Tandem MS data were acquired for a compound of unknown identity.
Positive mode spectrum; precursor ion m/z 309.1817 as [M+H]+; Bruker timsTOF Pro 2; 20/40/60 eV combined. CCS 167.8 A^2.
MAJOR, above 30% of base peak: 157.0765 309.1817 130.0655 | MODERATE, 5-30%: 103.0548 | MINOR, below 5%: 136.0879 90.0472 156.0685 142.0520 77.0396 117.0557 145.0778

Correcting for [M+H]+, the parent compound comes out at 309.1817 - 1.0073 = 308.1744 Da.
At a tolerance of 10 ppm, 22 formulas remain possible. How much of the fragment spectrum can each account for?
C17H20N6 -1.7 ppm, 99%
C14H21FN6O -5.4 ppm, 99%
C17H25FN2S +7.1 ppm, 98%
C9H21FN8O3 +7.7 ppm, 67%
C15H27F2O2P +8.9 ppm, 66%
Equal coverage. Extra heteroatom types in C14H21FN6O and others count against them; C17H20N6 stands (-1.7 ppm, RDBE 11).
Peak-by-peak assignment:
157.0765 C10H9N2+, loss of C7H12N4
130.0655 C9H8N+, loss of C8H13N5
103.0548 C8H7+, loss of C9H14N6
Fragments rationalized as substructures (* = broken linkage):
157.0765 *Cc1ccc(-n2ccnc2)cc1
Everything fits Cc1nnc2n1CC(NCc1ccc(-n3ccnc3)cc1)CC2, a C17H20N6 molecule.
